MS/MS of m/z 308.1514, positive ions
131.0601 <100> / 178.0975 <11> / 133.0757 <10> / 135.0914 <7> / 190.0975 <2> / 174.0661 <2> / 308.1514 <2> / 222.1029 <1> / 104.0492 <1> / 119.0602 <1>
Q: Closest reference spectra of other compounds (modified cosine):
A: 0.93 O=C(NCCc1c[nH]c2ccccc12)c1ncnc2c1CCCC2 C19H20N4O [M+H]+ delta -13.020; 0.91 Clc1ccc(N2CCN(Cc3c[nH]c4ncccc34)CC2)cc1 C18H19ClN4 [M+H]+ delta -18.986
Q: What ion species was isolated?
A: [M+H]+
Q: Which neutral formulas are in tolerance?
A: C14H18FN5O2 (-1.1 ppm), C17H17N5O (+2.6 ppm), C13H22FNO6 (+3.3 ppm), C13H25NO5S (-4.0 ppm), C17H25NS2 (+4.2 ppm); 14 CHNOPSFCl formulas within 5 ppm
Q: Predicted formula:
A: C17H17N5O
Q: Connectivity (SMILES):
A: n1c(C(=O)NCc2nc3ccccc3[nH]2)cc(C)nc1C1CC1
Q: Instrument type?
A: Orbitrap ID-X
Q: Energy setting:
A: NCE 45%
